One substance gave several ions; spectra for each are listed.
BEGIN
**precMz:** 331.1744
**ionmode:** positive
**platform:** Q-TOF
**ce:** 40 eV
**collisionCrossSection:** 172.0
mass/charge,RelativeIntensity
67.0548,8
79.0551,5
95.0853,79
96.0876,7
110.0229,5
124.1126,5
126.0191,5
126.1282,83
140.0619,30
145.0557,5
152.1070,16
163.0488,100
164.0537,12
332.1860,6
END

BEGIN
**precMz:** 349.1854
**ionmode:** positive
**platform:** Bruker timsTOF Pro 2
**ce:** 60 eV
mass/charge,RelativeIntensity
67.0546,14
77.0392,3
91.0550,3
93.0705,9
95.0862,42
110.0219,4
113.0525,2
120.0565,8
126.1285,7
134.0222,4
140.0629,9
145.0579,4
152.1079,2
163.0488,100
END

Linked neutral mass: 348.1777 from 331.1744 as [M+H-H2O]+; 348.1781 from 349.1854 as [M+H]+
{"formula": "C15H23F3N4O2", "fragments": "from the [M+H]+ precursor, 163.0488 C6H6F3N2+; 134.0222 C5H3F3N+; 126.1285 C8H16N+; 95.0862 C7H11+; 67.0546 C5H7+", "name": "1-[(2-hydroxycyclohexyl)methyl]-1-methyl-3-{[1-methyl-3-(trifluoromethyl)-1H-pyrazol-4-yl]methyl}urea", "smiles": "CN(CC1CCCCC1O)C(=O)NCc1cn(C)nc1C(F)(F)F"}
